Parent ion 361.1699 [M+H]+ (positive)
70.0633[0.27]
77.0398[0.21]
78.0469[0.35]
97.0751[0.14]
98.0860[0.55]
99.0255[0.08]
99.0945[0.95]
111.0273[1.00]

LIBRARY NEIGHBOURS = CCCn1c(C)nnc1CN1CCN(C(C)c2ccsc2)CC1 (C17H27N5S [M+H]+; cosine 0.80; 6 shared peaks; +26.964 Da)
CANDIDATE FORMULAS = C19H30Cl2O2 (+0.9 ppm), C18H24N4O2S (+1.7 ppm), C16H31Cl2FO3 (-2.2 ppm), C10H23ClF2N8O2 (+7.1 ppm), C13H22F2N8S (-8.3 ppm); 74 CHNOPSFCl formulas within 10 ppm
FORMULA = C18H24N4O2S
FRAGMENTS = 111.0273 C6H7S+, 99.0255 C5H7S+, 97.0751 C5H9N2+, 70.0633 C4H8N+
SMILES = Cc1ccc(CCC(=O)N2CCN(C)C(c3nc(C4CC4)no3)C2)s1
INSTRUMENT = Bruker timsTOF Pro 2
COLLISION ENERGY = 60 eV
CCS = 189.2
